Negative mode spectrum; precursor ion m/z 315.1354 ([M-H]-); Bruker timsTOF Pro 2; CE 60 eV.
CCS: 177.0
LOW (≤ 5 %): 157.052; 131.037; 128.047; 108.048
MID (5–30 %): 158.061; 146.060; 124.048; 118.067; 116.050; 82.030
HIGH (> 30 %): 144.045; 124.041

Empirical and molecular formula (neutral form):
C17H20N2O4
SMILES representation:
COC(=O)C1(NC(=O)CCC2Cc3ccccc3NC2=O)CC1
